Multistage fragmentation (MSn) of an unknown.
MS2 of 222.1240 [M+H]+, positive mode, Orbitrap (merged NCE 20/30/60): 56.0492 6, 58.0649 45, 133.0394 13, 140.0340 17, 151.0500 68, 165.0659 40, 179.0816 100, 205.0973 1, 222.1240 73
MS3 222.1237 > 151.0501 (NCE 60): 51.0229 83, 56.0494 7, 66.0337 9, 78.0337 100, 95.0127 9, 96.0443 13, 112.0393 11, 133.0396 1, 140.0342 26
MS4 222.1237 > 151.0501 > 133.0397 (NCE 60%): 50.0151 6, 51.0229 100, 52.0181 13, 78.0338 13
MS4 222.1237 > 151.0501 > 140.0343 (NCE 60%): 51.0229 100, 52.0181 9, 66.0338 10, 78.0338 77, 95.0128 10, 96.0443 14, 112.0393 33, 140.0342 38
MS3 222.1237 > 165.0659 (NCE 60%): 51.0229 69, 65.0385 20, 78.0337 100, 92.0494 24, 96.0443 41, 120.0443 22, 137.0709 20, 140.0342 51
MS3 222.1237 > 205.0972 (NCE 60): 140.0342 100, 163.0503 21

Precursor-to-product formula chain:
C11H16N3O2+ -(C4H9N)-> C7H7N2O2+ -(H2O)-> C7H5N2O+
C11H16N3O2+ -(C3H7N)-> C8H9N2O2+
C11H16N3O2+ -(H3N)-> C11H13N2O2+
1. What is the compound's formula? C11H15N3O2
2. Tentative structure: O=C(O)c1ccc(N2CCCNCC2)nc1
